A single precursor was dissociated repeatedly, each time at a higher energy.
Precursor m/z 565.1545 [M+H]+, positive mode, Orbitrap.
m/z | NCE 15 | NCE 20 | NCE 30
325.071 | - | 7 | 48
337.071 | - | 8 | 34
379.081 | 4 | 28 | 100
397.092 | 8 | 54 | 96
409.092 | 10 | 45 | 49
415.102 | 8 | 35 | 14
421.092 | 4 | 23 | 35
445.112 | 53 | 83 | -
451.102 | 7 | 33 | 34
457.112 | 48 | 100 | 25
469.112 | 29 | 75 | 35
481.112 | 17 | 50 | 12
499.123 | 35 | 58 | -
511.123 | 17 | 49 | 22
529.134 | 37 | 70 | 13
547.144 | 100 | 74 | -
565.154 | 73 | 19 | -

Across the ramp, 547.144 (C26H27O13+) is the base peak at the low end and 379.081 (C21H15O7+) at the high end.
FRAGMENTS	547.144 C26H27O13+, 529.134 C26H25O12+, 511.123 C26H23O11+, 499.123 C25H23O11+, 481.112 C25H21O10+, 469.112 C24H21O10+, 457.112 C23H21O10+, 451.102 C24H19O9+
FORMULA	C26H28O14
SMILES	O=c1cc(-c2ccc(O)cc2)oc2c(C3OCC(O)C(O)C3O)c(O)c(C3OC(CO)C(O)C(O)C3O)c(O)c12
NAME	Vicenin 3
REPORTED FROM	Passiflora incarnata, Vitex polygama and 41 more
